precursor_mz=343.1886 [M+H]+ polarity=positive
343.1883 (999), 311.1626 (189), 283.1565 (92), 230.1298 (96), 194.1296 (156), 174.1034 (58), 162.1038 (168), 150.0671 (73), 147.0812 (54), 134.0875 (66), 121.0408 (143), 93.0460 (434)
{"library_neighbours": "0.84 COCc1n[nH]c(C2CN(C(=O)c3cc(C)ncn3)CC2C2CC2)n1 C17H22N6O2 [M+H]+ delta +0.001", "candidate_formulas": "C14H31O7P (+1.7 ppm), C17H22N6O2 (+2.6 ppm), C13H30N2O6S (-3.3 ppm), C10H27N6O5P (+9.6 ppm); 46 CHNOPSFCl formulas within 10 ppm", "formula": "C17H22N6O2", "fragments": "311.1626 C16H19N6O+; 162.1038 C9H12N3+; 93.0460 C5H5N2+", "smiles": "COCc1n[nH]c(C2CN(C(=O)c3cnc(C)cn3)CC2C2CC2)n1", "instrument": "Bruker timsTOF Pro 2", "collision_energy": "stepped 20/40/60 eV", "ccs": "182.7"}
